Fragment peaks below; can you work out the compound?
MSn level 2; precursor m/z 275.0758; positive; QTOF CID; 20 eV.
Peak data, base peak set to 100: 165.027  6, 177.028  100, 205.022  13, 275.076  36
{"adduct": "[M+H]+", "formula": "C10H9F3N4O2", "smiles": "CCc1noc(Cn2nc(C(F)(F)F)ccc2=O)n1"}
